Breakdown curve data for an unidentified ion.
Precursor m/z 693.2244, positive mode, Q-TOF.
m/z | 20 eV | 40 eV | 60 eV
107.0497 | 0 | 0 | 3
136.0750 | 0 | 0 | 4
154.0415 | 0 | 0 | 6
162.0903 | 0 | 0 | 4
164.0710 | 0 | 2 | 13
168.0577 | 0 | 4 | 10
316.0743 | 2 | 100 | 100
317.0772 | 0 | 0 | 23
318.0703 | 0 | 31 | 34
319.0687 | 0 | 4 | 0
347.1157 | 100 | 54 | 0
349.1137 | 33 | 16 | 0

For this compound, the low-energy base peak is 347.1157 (C18H20ClN2O3+) and the high-energy base peak is 316.0743 (C17H15ClNO3+).
What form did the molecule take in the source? [2M+H]+
Write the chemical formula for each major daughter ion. 347.1157 C18H20ClN2O3+; 316.0743 C17H15ClNO3+; 164.0710 C9H10NO2+
Predicted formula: C18H19ClN2O3
Propose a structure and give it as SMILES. CCN(C(=O)COc1cccc(C(=O)NC)c1)c1ccccc1Cl
